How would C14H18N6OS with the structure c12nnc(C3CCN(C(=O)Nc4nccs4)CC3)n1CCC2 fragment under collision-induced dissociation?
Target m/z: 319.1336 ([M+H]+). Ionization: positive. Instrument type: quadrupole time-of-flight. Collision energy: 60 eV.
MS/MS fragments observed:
193.146 [586] 191.130 [118] 176.119 [637] 148.088 [297] 136.088 [77]
126.997 [999] 110.072 [740] 109.077 [86] 99.986 [111] 94.066 [72]
85.077 [153] 82.066 [416] 80.050 [66]
CCS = 171.0
